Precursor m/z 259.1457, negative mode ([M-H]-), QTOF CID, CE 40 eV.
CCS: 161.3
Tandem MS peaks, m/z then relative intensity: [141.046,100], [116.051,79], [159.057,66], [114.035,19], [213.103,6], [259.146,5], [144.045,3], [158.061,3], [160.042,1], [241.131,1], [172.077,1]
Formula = C15H20N2O2
Groups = amide, alcohol, benzene ring, indole
Name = N-(1-hydroxy-3-methylpentan-3-yl)-1H-indole-7-carboxamide
Smiles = CCC(C)(CCO)NC(=O)c1cccc2cc[nH]c12
